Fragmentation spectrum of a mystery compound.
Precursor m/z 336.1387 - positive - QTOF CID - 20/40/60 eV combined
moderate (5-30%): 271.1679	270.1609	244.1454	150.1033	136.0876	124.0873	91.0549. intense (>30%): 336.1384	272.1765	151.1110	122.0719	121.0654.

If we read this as [M+H]+, the neutral should be 336.1387 - 1.0073 = 335.1314 Da.
10 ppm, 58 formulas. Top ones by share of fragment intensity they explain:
C11H16F3N7O2 -1.0 ppm, 77%
C12H20F2N5O2P -2.5 ppm, 82%
C13H20ClF2N5O -3.0 ppm, 77%
C16H21N3O3S +3.2 ppm, 92%
C10H22N7O2PS +6.2 ppm, 85%
Top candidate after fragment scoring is C16H21N3O3S at +3.2 ppm with RDBE 8.
Peak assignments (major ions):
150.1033 C8H12N3+, loss of C8H10O3S
136.0876 C7H10N3+, loss of C9H12O3S
124.0873 C6H10N3+, loss of C10H12O3S
122.0719 C6H8N3+, loss of C10H14O3S
121.0654 C8H9O+, loss of C8H13N3O2S
91.0549 C7H7+, loss of C9H15N3O3S; benzyl/tropylium
Explained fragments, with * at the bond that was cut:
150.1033 *Cc1nnc(C2CCC2)n1C
136.0876 *c1nnc(C2CCC2)n1C
124.0873 *c1nnc(C2CCC2)n1*
122.0719 *c1nnc(C2CCC2)n1*
Structure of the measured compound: 3-cyclobutyl-5-{[(3-methoxyphenyl)methanesulfonyl]methyl}-4-methyl-4H-1,2,4-triazole, C16H21N3O3S, COc1cccc(CS(=O)(=O)Cc2nnc(C3CCC3)n2C)c1.
